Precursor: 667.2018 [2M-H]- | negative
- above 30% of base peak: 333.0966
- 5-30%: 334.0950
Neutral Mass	334.1041
Formula	C16H13F3N4O
Precursor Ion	C32H25F6N8O2-
Instrument	Bruker timsTOF Pro 2
Collision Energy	20 eV
Ccs	245.7
